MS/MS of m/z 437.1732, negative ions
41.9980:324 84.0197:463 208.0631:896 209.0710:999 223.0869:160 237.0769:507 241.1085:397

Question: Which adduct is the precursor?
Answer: [M-H]-
Question: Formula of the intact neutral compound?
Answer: C25H22N6O2
Question: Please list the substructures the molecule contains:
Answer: amide; methoxy; benzene ring; pyridine; indole
Question: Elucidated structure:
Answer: C(CNC(=O)c1nnn(-c2ccccc2OC)c1-c1ccccn1)c1c[nH]c2ccccc12
Question: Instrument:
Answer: Orbitrap ID-X
Question: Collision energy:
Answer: NCE 30%
